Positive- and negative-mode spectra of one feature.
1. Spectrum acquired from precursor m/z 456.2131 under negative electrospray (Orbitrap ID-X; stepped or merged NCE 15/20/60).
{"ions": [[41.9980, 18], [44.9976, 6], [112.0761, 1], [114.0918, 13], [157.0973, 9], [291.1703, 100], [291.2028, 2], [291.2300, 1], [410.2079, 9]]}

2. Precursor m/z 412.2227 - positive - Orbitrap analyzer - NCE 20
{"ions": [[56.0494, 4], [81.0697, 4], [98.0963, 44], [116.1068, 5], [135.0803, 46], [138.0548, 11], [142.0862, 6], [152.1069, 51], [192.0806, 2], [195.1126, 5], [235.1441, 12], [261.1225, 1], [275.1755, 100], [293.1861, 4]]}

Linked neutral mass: 411.2149 from 456.2131 as [M+HCOO]-, 411.2154 from 412.2227 as [M+H]+
Q: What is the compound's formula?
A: C23H29N3O4
Q: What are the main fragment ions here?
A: from the [M+H]+ precursor, 275.1755 C16H23N2O2+; 235.1441 C13H19N2O2+; 152.1069 C9H14NO+; 135.0803 C9H11O+; 98.0963 C6H12N+
Q: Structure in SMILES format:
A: COc1ccc(CCNC(=O)NC2CCCC(OC(=O)Nc3ccccc3)C2)cc1
